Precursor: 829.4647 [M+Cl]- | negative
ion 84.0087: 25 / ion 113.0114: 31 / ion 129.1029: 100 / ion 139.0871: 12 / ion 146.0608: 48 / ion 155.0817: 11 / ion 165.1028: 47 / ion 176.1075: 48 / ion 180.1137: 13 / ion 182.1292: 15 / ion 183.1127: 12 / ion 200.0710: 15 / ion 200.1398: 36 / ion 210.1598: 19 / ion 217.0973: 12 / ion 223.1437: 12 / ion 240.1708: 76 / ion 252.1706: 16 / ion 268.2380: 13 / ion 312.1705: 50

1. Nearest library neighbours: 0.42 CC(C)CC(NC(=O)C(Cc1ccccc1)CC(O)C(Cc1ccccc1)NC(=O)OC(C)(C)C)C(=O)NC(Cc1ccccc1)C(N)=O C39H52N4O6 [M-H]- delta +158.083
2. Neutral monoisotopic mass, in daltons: 794.4942
3. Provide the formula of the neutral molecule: C43H66N6O8
4. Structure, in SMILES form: CCN(CC)CCCCC(NC(=O)C(CC(C)C)NC(=O)C(C)NC(=O)C(Cc1ccccc1)NC(=O)c1ccc(C(C)(C)C)cc1)C(=O)NC(CO)C(=O)OC
5. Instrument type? Orbitrap ID-X
6. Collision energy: NCE 60%
